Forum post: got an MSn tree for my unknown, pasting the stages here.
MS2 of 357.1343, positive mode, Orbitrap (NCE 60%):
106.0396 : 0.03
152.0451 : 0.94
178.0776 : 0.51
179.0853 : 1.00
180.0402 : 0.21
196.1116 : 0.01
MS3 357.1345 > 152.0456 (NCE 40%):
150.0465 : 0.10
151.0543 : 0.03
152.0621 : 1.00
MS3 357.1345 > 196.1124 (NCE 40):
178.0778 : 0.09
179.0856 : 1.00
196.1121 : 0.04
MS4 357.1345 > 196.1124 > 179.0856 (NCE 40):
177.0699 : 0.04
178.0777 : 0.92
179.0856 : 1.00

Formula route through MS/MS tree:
C21H17N4O2+ -(C7H3N3O2)-> C14H14N+ -(H3N)-> C14H11+
Q: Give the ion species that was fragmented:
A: [M+H]+
Q: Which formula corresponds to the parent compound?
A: C21H16N4O2
Q: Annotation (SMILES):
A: c1cccc2c1-c1ccccc1CN(C(=O)c1ccc3[nH]c(=O)[nH]c3n1)C2
